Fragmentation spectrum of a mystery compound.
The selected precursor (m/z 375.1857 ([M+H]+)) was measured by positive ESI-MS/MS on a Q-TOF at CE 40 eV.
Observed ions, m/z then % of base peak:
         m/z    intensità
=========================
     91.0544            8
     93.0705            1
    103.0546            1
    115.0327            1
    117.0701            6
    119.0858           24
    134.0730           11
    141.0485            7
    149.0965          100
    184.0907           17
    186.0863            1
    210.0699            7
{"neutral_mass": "374.1776", "precursor_ion": "C19H27N4O2S+", "fragments": "184.0907 C8H14N3S+; 149.0965 C10H13O+; 119.0858 C9H11+", "formula": "C19H26N4O2S", "rdbe": "9", "smiles": "COc1ccc(C)cc1C(C)NC(=O)N1CCN(c2nc(C)cs2)CC1"}
